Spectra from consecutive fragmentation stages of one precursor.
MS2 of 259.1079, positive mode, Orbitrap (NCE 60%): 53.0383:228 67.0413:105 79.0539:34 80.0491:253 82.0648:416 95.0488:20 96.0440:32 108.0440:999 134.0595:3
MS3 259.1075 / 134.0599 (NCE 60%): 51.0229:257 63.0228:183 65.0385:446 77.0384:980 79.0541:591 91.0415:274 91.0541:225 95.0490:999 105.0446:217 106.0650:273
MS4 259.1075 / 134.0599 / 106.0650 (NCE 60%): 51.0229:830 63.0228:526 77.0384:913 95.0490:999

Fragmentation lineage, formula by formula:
C14H15N2O3+, minus C6H7NO2 gives C8H8NO+, minus CO gives C7H8N+
Identify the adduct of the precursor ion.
[M+H]+
Give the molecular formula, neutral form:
C14H14N2O3
Structure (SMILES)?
Cc1cc(NC(=O)c2cccn2C)ccc1C(=O)O
